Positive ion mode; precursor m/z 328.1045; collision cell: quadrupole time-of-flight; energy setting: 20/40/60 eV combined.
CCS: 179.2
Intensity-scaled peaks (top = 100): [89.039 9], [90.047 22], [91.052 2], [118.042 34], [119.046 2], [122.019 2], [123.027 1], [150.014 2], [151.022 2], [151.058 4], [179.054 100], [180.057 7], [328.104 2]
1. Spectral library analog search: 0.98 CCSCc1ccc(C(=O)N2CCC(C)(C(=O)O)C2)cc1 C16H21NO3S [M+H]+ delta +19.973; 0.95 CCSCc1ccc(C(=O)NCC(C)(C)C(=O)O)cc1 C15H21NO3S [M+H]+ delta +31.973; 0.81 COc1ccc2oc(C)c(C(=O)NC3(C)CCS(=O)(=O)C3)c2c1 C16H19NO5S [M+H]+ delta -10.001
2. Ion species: [M+H]+
3. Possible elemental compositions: C15H19ClFN3S (0.0 ppm), C8H19ClN7O3P (-1.0 ppm), C14H21Cl2F2NO (+1.2 ppm), C15H21NO3S2 (+2.9 ppm); 56 CHNOPSFCl formulas within 10 ppm
4. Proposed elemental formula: C15H21NO3S2
5. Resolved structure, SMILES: CCSCc1ccc(C(=O)N2CCCS(=O)(=O)CC2)cc1
